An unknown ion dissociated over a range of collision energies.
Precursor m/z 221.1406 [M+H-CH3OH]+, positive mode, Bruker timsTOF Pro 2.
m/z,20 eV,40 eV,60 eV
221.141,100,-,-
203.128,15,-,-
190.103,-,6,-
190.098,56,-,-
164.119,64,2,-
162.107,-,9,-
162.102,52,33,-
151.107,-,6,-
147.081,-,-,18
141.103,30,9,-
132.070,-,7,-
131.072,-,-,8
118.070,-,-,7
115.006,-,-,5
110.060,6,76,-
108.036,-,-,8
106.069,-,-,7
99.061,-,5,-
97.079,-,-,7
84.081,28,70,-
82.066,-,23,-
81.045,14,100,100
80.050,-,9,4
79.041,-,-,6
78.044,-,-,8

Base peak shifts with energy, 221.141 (C11H17N4O+) first, then 81.045 (C4H5N2+) at the top of the ramp.
1. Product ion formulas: 203.128 C11H15N4+; 190.098 C10H12N3O+; 164.119 C9H14N3+; 162.102 C9H12N3+; 141.103 C7H13N2O+; 110.060 C6H8NO+; 84.081 C5H10N+; 82.066 C5H8N+
2. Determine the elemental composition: C12H20N4O2
3. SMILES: CNC(=O)C1(COC)CCCN1Cc1cc[nH]n1
4. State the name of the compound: 2-(methoxymethyl)-N-methyl-1-[(1H-pyrazol-3-yl)methyl]pyrrolidine-2-carboxamide
